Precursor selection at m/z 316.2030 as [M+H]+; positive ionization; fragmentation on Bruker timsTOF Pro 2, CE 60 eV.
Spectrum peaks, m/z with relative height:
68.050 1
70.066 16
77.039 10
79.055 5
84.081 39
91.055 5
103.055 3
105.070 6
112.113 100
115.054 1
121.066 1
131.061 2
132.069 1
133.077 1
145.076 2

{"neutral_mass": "315.1947", "diagnostic_ions": "77.039 = phenyl", "formula": "C18H25N3O2", "rdbe": "8", "groups": "tertiary amine; benzene ring", "smiles": "CCCN(Cc1nc(COc2cc(C)cc(C)c2)no1)C1CC1"}
